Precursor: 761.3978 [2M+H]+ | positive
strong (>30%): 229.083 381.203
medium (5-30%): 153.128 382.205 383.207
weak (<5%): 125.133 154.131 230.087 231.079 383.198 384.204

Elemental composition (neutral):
C17H30F2N2O3S
Which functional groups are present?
amide, sulfonamide, piperidine
Give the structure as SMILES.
CC1(C)CCCCC1CC(=O)NCC1CCN(S(=O)(=O)C(F)F)CC1
Instrument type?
Bruker timsTOF Pro 2
Energy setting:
40 eV
Collision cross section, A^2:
272.2
